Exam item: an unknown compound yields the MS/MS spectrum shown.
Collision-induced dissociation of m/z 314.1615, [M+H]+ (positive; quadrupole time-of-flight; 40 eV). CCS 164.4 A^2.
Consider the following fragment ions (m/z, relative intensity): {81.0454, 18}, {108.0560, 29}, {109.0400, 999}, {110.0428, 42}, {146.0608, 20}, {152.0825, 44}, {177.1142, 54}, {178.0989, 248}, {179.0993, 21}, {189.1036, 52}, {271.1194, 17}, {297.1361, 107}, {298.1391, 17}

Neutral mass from [M+H]+: 314.1615 - 1.0073 = 313.1542 Da.
Accurate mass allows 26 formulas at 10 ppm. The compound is C16H19N5O2 (+1.1 ppm, 10 rings plus double bonds).
Diagnostic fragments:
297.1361 C16H17N4O2+, loss of ammonia (H3N)
189.1036 C11H13N2O+, loss of C5H7N3O
178.0989 C9H12N3O+, loss of C7H8N2O
177.1142 C9H13N4+, loss of C7H7NO2
109.0400 C5H5N2O+, loss of C11H15N3O
The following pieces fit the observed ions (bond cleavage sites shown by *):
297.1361 *C(=O)c1ccc(N2CCN(C(=O)c3cn(C)cn3)CC2)cc1
178.0989 *CCN(CC*)C(=O)c1cn(C)cn1
109.0400 *C(=O)c1cn(C)cn1
Compound: 4-[4-(1-methyl-1H-imidazole-4-carbonyl)piperazin-1-yl]benzamide. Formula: C16H19N5O2. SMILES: Cn1cnc(C(=O)N2CCN(c3ccc(C(N)=O)cc3)CC2)c1.
